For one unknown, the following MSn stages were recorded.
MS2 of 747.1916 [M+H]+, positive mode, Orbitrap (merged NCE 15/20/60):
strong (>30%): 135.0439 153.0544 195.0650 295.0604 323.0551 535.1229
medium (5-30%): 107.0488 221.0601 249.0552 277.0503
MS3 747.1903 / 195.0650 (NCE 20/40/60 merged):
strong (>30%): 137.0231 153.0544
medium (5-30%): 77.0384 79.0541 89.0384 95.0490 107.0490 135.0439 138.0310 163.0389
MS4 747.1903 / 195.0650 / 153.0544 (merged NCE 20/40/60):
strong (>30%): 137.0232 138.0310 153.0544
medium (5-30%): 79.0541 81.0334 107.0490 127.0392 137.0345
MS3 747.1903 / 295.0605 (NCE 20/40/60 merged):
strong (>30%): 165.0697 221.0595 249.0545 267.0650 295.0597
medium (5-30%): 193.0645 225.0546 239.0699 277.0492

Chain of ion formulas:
C38H35O16+, minus C28H24O12 gives C10H11O4+, minus C2H2O gives C8H9O3+
C38H35O16+, minus C21H24O11 gives C17H11O5+
FORMULA: C38H34O16
NP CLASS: Shikimates and Phenylpropanoids > Lignans > Neolignans
SMILES: COC(=O)C(Cc1ccc(O)c(O)c1)OC(=O)C=Cc1ccc(O)c2c1C(C(=O)OC(Cc1ccc(O)c(O)c1)C(=O)OC)C(c1ccc(O)c(O)c1)O2
NAME: Dimethyl lithospermate B
